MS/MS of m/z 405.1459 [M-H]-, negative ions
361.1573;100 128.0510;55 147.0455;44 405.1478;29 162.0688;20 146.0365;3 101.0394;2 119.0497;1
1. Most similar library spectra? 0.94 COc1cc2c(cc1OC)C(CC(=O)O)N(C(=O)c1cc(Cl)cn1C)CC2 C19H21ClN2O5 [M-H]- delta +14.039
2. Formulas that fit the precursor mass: C14H24FN6O5P (+0.5 ppm), C23H22N2O5 (+0.8 ppm), C16H27F5N2S2 (-1.0 ppm), C12H24F2N4O9 (+5.0 ppm); 161 CHNOPSFCl formulas within 10 ppm
3. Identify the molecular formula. C23H22N2O5
4. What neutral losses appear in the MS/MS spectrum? CO2 (carbon dioxide) to 361.1573
5. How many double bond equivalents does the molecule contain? 14
6. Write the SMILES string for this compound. COc1cc2c(cc1OC)C(CC(=O)O)N(C(=O)c1cncc3ccccc13)CC2
7. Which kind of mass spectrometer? Bruker timsTOF Pro 2
8. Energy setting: 20/40/60 eV combined
9. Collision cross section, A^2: 199.6
